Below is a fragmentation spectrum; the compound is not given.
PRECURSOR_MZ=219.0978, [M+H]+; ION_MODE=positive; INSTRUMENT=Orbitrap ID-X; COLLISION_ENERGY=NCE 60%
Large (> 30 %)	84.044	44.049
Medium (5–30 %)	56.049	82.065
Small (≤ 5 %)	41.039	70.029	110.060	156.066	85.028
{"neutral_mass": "218.0903", "precursor_ion": "C8H15N2O5+", "fragments": "84.044 C4H6NO+, 56.049 C3H6N+, 44.049 C2H6N+", "formula": "C8H14N2O5", "rdbe": "3", "class": "Organic acids and derivatives > Carboxylic acids and derivatives > Amino acids, peptides, and analogues", "groups": "carboxylic acid, amide, primary amine", "name": "Gamma-Glutamylalanine", "smiles": "C(N)(CCC(=O)NC(C)C(=O)O)C(=O)O"}
